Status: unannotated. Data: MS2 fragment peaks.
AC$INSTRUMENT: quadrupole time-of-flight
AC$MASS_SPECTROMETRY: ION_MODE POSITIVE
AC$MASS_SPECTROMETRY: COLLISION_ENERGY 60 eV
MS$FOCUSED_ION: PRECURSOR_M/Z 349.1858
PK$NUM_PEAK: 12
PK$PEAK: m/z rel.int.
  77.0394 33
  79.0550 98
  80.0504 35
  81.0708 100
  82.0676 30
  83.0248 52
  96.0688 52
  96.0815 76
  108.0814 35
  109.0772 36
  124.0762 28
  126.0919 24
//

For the [M+H]+ case the neutral comes to 349.1858 - 1.0073 = 348.1785 Da.
Elemental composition C15H23F3N4O2 (+3.5 ppm, RDBE 5), picked from 40 formulas within 10 ppm.
Fragment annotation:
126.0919 C7H12NO+, loss of C8H12F3N3O
124.0762 C7H10NO+, loss of C8H14F3N3O
96.0815 C6H10N+, loss of C9H14F3N3O2
96.0688 C5H8N2+, loss of C10H16F3N2O2
81.0708 C6H9+, loss of C9H15F3N4O2
Match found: C15H23F3N4O2 / Cc1noc(CC2CCCN(C(=O)NC(C(C)C)C(F)(F)F)C2)n1
